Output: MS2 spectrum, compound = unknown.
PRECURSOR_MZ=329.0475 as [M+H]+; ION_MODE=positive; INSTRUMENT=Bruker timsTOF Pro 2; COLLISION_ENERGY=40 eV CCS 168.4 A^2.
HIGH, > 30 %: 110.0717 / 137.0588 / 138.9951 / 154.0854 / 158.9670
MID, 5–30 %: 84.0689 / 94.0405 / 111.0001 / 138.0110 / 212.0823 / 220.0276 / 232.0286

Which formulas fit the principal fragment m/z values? 158.9670 C6H4ClOS+; 110.0717 C5H8N3+; 94.0405 C4H4N3+
Assign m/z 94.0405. C4H4N3+
Top-ranked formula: C12H13ClN4O3S
Functional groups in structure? amide, aniline nitrogen, sulfonamide, benzene ring, pyrazole, aryl chloride
Structure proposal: CCn1cc(NS(=O)(=O)c2cccc(Cl)c2)c(C(N)=O)n1
